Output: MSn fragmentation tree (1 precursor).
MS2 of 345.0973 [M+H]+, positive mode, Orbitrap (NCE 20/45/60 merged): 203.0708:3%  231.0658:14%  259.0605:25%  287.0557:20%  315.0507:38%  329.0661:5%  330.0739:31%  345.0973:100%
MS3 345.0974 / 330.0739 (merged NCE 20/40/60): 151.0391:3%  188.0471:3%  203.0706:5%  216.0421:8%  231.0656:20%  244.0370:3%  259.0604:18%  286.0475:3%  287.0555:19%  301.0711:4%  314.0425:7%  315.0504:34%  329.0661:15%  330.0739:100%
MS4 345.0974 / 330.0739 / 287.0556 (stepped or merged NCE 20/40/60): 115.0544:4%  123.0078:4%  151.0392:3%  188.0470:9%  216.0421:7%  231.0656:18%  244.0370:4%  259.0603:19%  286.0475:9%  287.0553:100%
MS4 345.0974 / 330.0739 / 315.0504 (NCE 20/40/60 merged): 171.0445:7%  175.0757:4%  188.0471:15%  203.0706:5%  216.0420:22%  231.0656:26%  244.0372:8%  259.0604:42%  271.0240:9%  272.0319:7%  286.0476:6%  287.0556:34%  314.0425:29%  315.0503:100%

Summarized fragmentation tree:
C18H17O7+, minus CH3 gives C17H14O7+, minus C2H3O gives C15H11O6+
C18H17O7+, minus CH3 gives C17H14O7+, minus CH3 gives C16H11O7+
FORMULA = C18H16O7
CLASS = Flavonoids / O-methylated flavonoids
NP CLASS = Shikimates and Phenylpropanoids; Flavonoids; Flavonols
SMILES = COc1cc(O)c2c(=O)c(OC)c(-c3ccc(O)c(OC)c3)oc2c1
NAME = Pachypodol
REPORTED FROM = Pogostemon cablin, Physalis coztomatl and others
